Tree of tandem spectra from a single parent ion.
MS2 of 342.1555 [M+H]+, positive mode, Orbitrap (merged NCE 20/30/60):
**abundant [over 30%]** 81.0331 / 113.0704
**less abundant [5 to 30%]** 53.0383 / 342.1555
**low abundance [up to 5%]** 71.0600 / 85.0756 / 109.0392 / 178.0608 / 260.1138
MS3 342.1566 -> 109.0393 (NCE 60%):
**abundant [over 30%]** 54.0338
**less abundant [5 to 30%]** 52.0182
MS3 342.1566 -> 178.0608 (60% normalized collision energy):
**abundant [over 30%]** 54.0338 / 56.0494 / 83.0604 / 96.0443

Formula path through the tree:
C17H20N5O3+ -(C12H15N3O2)-> C5H5N2O+
C17H20N5O3+ -(C9H12N2O)-> C8H8N3O2+
formula	C17H19N5O3
smiles	C1CN(Cc2ccco2)CCN1C(=O)c1cc(-c2ccn(C)n2)on1
name	1-[(furan-2-yl)methyl]-4-[5-(1-methyl-1H-pyrazol-3-yl)-1,2-oxazole-3-carbonyl]piperazine
